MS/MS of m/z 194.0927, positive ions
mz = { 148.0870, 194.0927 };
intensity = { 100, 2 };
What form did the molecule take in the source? [M+H]+. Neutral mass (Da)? 193.0851. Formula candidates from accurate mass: C9H11N3O2 (+1.5 ppm), C6H12FN3O3 (-4.4 ppm). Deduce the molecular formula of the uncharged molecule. C9H11N3O2. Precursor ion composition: C9H12N3O2+. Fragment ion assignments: 148.0870 C8H10N3+. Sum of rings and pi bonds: 6. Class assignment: Organic acids and derivatives / Carboxylic acids and derivatives. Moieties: carboxylic acid; pyrrolidine; pyrimidine. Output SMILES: O=C(O)C1CCCN1c1ncccn1. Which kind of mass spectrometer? Orbitrap ID-X. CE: NCE 30%.
